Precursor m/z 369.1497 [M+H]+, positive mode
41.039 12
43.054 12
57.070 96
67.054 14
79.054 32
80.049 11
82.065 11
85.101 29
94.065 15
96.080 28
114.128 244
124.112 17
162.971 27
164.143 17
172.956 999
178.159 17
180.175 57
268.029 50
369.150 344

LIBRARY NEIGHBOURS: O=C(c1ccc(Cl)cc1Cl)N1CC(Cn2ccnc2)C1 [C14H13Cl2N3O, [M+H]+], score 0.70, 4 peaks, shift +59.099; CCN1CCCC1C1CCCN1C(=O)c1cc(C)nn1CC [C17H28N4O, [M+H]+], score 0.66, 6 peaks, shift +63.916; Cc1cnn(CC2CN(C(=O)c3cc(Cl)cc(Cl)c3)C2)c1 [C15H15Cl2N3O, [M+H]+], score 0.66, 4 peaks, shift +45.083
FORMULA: C19H26Cl2N2O
FRAGMENTS: 172.956 C7H3Cl2O+; 114.128 C7H16N+; 57.070 C4H9+
DIAGNOSTIC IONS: 57.070 = butyl cation
CLASS: Benzoic acids and derivatives
SMILES: CC(C)(C)CCN1CC2C(CNC(=O)c3cc(Cl)cc(Cl)c3)C2C1
INSTRUMENT: Orbitrap ID-X
COLLISION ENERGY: stepped or merged NCE 20/45/60
